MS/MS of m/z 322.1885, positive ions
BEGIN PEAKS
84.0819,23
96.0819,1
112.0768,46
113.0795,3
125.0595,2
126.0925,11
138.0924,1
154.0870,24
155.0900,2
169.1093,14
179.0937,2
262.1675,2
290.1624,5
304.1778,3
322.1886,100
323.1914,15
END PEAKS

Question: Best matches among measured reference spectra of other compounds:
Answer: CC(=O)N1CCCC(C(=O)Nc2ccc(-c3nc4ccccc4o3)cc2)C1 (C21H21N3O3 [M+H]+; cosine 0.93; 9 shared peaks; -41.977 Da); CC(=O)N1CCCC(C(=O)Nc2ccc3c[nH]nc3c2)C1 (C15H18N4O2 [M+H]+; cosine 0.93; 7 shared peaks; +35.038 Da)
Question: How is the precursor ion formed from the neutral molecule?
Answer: [M+H]+
Question: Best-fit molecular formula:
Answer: C15H23N5O3
Question: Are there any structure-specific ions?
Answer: 84.0819 = tetrahydropyridinium (piperidine type)
Question: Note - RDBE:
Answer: 7
Question: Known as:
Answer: 1-acetyl-N-[4-(dimethylamino)-6-methoxypyrimidin-5-yl]piperidine-3-carboxamide
Question: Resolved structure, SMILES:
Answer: COc1ncnc(N(C)C)c1NC(=O)C1CCCN(C(C)=O)C1
Question: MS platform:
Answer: Bruker timsTOF Pro 2
Question: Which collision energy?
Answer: stepped 20/40/60 eV
Question: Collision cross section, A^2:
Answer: 169.2
